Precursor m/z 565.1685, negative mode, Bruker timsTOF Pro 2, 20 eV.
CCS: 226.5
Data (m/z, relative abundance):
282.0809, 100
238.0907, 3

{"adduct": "[2M-H]-", "formula": "C13H17NO4S", "smiles": "Cc1scc(C(=O)N2CCOCC2CC(=O)O)c1C"}
